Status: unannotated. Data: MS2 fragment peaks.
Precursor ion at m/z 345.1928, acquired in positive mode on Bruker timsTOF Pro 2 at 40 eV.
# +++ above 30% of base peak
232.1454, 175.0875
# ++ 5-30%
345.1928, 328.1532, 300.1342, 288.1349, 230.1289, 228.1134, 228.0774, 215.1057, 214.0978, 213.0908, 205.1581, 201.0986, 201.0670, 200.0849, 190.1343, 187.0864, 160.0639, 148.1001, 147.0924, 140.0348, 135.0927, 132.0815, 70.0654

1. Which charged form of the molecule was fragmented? [M+H]+
2. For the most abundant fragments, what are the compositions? 288.1349 C15H18N3O3+; 232.1454 C13H18N3O+; 230.1289 C13H16N3O+; 228.1134 C13H14N3O+; 175.0875 C10H11N2O+; 160.0639 C9H8N2O+; 148.1001 C9H12N2+; 135.0927 C8H11N2+
3. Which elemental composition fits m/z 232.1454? C13H18N3O+
4. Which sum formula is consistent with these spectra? C18H24N4O3
5. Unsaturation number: 9
6. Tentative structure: COCc1cc(C(=O)Nc2cc(C)cc(N3CCN(C)CC3)c2)no1
